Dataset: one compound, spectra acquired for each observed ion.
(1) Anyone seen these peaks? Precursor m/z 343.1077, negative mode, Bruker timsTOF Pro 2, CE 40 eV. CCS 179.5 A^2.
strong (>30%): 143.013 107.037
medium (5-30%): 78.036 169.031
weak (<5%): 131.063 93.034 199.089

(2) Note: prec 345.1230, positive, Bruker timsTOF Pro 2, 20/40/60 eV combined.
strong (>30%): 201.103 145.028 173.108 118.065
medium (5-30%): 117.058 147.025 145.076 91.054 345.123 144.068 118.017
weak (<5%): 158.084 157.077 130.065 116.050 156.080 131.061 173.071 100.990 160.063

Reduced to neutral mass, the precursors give 344.1150 from 343.1077 as [M-H]-, 344.1157 from 345.1230 as [M+H]+.
Formula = C16H17ClN6O
Fragments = from the [M-H]- precursor, 143.013 C4H4ClN4-, 107.037 C4H3N4-, 93.034 C6H5O-, 78.036 C5H4N-
Smiles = Nc1ncnc(NC2CC(=O)N(C3CC3)C2c2cccnc2)c1Cl
Name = (4R,5S)-4-[(6-amino-5-chloropyrimidin-4-yl)amino]-1-cyclopropyl-5-(pyridin-3-yl)pyrrolidin-2-one
